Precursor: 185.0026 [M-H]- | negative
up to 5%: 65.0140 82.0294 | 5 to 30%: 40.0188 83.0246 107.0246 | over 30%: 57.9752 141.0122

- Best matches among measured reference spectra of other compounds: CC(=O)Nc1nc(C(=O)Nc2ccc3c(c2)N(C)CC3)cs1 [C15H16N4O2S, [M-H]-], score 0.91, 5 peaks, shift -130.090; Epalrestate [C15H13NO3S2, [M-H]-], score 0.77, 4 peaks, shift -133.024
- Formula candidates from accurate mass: C6H6N2O3S (-0.2 ppm), C5H8ClFO4 (+1.9 ppm), C4H8FO5P (+2.9 ppm), C9H2F4 (+3.3 ppm); 5 CHNOPSFCl formulas within 5 ppm
- Based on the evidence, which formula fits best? C6H6N2O3S
- Observed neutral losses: CO2 (carbon dioxide) to 141.0122
- What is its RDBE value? 5
- Functional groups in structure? carboxylic acid, amide, thiazole
- Any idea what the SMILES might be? CC(=O)Nc1nc(C(=O)O)cs1
- Which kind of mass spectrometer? Orbitrap ID-X
- Energy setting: NCE 20
